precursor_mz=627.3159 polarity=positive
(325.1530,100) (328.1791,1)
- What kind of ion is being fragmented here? [2M+Na]+
- Identify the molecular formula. C17H22N2O3
- What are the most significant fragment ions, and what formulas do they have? 325.1530 C17H22N2NaO3+
- Instrument: Bruker timsTOF Pro 2
- CE: 40 eV
- CCS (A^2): 243.0
